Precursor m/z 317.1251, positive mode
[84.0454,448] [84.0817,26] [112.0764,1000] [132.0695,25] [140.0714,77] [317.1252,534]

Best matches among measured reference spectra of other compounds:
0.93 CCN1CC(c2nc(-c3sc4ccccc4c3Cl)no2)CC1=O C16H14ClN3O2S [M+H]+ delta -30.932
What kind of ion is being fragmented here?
[M+H]+
What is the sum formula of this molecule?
C15H16N4O4
Rings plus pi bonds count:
10
Which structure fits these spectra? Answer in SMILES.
CCN1CC(c2nc(-c3cc([N+](=O)[O-])ccc3C)no2)CC1=O
Instrument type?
Bruker timsTOF Pro 2
Energy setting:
20/40/60 eV combined
Collision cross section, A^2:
179.9
